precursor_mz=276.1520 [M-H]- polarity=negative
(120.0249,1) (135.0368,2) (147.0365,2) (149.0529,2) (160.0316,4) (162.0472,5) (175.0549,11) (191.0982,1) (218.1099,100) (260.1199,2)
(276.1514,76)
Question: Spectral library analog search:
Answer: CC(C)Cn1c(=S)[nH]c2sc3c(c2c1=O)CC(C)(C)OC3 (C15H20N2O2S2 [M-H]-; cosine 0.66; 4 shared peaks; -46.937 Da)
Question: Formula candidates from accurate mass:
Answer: C15H20FN3O (+0.9 ppm), C12H21F2N3O2 (-3.3 ppm), C10H20F5N3 (+5.5 ppm), C10H23N5O2S (+7.3 ppm); 10 CHNOPSFCl formulas within 10 ppm
Question: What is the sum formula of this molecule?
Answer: C15H20FN3O
Question: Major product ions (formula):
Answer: 218.1099 C12H13FN3-; 162.0472 C8H5FN3-; 160.0316 C8H3FN3-
Question: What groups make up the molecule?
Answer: alcohol, benzene ring, pyrimidine, aryl fluoride
Question: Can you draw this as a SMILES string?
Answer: CC(C)C(Nc1ncnc2ccc(F)cc12)C(C)(C)O
Question: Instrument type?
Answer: Bruker timsTOF Pro 2
Question: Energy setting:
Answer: stepped 20/40/60 eV
Question: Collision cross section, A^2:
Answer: 174.7
